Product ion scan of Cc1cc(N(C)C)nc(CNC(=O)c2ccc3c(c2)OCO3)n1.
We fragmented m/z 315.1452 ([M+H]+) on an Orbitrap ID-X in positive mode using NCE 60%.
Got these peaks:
{"msms": [[44.0493, 2], [65.0383, 5], [107.0602, 4], [121.0283, 5], [139.0390, 5], [149.0234, 100], [150.1026, 5]]}
